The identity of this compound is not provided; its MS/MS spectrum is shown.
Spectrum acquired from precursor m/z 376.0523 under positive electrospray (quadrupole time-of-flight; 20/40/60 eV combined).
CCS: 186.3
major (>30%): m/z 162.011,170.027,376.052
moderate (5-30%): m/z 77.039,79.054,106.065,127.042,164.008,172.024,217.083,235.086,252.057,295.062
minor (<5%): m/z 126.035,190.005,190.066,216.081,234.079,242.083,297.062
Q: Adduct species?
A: [M+H]+
Q: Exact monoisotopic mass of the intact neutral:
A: 375.0444
Q: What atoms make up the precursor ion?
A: C17H15ClN3O3S+
Q: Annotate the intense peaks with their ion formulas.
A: 295.062 C17H12ClN2O+; 190.005 C10H5ClNO+; 170.027 C7H8NO2S+; 162.011 C9H5ClN+; 126.035 C9H4N+; 106.065 C7H8N+; 79.054 C6H7+; 77.039 C6H5+
Q: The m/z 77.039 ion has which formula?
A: C6H5+
Q: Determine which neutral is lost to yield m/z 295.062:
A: H3NO2S
Q: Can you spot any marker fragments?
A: 77.039 = phenyl
Q: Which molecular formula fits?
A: C17H14ClN3O3S
Q: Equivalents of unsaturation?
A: 12
Q: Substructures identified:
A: amide, sulfonamide, benzene ring, pyridine, aryl chloride
Q: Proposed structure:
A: NS(=O)(=O)c1cccc(CNC(=O)c2cc(Cl)c3ccccc3n2)c1
